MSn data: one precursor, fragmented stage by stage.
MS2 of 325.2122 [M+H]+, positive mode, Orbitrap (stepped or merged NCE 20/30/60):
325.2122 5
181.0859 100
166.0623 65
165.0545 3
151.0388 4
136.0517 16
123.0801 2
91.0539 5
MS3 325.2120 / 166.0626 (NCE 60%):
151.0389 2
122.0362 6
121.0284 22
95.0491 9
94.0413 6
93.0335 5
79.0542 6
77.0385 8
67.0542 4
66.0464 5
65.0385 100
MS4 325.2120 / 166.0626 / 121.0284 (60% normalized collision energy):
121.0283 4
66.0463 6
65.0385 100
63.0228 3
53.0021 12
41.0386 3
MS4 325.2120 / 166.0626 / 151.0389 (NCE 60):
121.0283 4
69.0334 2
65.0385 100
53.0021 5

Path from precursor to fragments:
C17H29N2O4+, minus C8H19N2O gives C9H10O3+, minus C2H5O gives C7H5O2+
C17H29N2O4+, minus C8H19N2O gives C9H10O3+, minus CH3 gives C8H7O3+
formula	C17H28N2O4
smiles	COc1ccc(CNCCCN2CCOCC2)c(OC)c1OC
